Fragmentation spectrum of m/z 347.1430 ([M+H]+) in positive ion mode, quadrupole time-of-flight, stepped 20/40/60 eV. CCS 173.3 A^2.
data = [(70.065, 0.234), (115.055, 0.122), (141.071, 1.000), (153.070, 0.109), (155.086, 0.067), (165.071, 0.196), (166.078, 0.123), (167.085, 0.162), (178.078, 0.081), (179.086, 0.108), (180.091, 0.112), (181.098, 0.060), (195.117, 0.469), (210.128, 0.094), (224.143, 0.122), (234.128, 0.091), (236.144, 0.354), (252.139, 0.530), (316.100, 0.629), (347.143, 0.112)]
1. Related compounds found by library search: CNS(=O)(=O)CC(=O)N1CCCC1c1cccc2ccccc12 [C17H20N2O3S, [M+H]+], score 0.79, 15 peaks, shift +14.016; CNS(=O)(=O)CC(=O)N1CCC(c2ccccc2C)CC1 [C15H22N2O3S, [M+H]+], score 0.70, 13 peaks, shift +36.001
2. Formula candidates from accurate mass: C14H25ClF2O5 (-0.4 ppm), C18H22N2O3S (+1.8 ppm), C11H23FN2O9 (-8.8 ppm), C14H18N8OS (+9.5 ppm); 78 CHNOPSFCl formulas within 10 ppm
3. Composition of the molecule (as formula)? C18H22N2O3S
4. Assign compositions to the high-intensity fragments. 316.100 C17H18NO3S+, 252.139 C17H18NO+, 236.144 C17H18N+, 195.117 C15H15+, 141.071 C11H9+
5. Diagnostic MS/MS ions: 70.065 = pyrrolinium (proline/pyrrolidine immonium)
6. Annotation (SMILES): CNS(=O)(=O)CC(=O)N1CCCC1Cc1ccc2ccccc2c1
7. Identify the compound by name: N-methyl-2-{2-[(naphthalen-2-yl)methyl]pyrrolidin-1-yl}-2-oxoethane-1-sulfonamide
